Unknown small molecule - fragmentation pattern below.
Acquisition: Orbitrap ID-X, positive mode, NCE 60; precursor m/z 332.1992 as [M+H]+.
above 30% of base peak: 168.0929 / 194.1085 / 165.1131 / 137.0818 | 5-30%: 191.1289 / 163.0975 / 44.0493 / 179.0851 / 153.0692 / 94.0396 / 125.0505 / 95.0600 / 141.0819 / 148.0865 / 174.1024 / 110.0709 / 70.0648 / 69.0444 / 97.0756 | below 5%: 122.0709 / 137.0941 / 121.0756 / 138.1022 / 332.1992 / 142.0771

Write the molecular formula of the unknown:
C16H22FN7
Translate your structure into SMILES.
CCNc1nccc(N2CCN(c3ncnc(CC)c3F)CC2)n1
